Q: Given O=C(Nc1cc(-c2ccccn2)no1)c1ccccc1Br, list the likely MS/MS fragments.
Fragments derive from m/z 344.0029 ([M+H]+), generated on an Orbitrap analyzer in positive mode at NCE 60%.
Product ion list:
strong (>30%): 182.944 [C7H4BrO+]
medium (5-30%): 96.044 94.041 172.959
weak (<5%): 107.060 78.033 [C5H4N+] 145.039 [C8H5N2O+]
